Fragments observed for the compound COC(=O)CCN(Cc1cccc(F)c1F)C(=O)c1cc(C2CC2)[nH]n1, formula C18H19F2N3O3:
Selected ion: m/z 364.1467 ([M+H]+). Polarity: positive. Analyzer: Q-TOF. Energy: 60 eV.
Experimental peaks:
Abundant (> 30 %): 127.036 [C7H5F2+]	135.056
Less abundant (5–30 %): 77.040	101.021	107.031
Collision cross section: 182.2
